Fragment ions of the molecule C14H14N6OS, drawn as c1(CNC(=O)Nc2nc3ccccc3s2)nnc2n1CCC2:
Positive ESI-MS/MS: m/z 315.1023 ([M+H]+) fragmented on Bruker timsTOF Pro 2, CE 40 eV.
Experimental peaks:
- Big peaks [above 30% of base peak]: 165.078 [C7H9N4O+]	122.072 [C6H8N3+]
- Mid-size peaks [5-30%]: 151.033 [C7H7N2S+]	177.012 [C8H5N2OS+]	139.099 [C6H11N4+]	110.072 [C5H8N3+]
